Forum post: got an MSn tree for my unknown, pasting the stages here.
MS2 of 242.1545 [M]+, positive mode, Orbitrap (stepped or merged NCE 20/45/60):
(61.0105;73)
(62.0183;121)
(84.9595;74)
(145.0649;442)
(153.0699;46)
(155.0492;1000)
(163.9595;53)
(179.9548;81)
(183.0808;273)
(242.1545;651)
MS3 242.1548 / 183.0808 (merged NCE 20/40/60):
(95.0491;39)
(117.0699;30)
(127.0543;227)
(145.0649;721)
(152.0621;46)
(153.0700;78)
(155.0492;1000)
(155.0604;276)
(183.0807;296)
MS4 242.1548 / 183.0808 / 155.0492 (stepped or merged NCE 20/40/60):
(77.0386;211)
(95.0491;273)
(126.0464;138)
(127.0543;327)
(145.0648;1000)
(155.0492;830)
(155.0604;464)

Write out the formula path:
C16H20NO+, minus C3H9N gives C13H11O+, minus C2H4 gives C11H7O+
{"formula": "C16H20NO+", "smiles": "C[N+](C)(C)CCC(=O)c1ccc2ccccc2c1", "name": "beta-NETA"}
